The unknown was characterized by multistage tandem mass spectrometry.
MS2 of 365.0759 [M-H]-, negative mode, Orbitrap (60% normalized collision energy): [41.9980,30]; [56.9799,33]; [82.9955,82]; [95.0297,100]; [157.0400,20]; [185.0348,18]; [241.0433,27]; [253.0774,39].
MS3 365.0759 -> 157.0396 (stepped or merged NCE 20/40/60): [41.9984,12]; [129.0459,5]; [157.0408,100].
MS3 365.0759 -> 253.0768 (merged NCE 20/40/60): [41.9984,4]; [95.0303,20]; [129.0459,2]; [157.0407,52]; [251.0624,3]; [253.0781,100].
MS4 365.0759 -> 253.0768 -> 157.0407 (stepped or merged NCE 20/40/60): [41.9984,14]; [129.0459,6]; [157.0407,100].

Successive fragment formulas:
C20H14FN2O2S- -(C11H9FOS)-> C9H5N2O-
Q: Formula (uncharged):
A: C20H15FN2O2S
Q: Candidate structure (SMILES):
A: C1Cc2ccc(NC(=O)c3ccc(F)cc3)cc2N1C(=O)c1cccs1
